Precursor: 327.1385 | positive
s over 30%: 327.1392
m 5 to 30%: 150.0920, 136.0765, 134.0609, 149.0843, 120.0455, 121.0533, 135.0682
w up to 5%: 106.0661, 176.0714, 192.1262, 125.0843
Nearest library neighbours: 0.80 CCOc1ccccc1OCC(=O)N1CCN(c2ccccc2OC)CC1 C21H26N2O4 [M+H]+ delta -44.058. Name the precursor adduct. [M+H]+. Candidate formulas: C18H21F3S (-1.2 ppm), C17H24Cl2N2 (-1.3 ppm), C15H22N2O4S (+3.7 ppm), C13H24FO6P (+5.4 ppm), C15H25ClF2OS (+9.1 ppm); 54 CHNOPSFCl formulas within 10 ppm. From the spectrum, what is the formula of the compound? C15H22N2O4S. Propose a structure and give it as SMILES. COc1ccccc1N1CCN(C(=O)C(C)S(C)(=O)=O)CC1. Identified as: 2-methanesulfonyl-1-[4-(2-methoxyphenyl)piperazin-1-yl]propan-1-one. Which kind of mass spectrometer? Bruker timsTOF Pro 2. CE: 20/40/60 eV combined. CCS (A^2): 172.8.
